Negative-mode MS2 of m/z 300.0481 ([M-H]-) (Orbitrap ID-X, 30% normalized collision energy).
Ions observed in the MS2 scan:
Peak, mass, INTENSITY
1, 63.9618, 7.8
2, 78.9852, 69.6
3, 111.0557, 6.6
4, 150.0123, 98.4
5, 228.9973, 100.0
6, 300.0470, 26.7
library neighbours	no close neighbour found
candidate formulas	C8H11ClF3N5O2 (+0.1 ppm), C11H15N3O3S2 (-0.4 ppm), C9H15ClF2N3O2P (-1.6 ppm), C12H8FN7S (+2.6 ppm), C13H10F3NO4 (-2.7 ppm); 26 CHNOPSFCl formulas within 5 ppm
formula	C11H15N3O3S2
fragments	111.0557 C5H7N2O-; 78.9852 CH3O2S-; 63.9618 O2S-
groups	sulfonamide, thiophene
smiles	Cc1sc(-c2nnc(C(C)C)o2)cc1NS(C)(=O)=O
name	N-{2-METHYL-5-[5-(PROPAN-2-YL)-1,3,4-OXADIAZOL-2-YL]THIOPHEN-3-YL}METHANESULFONAMIDE
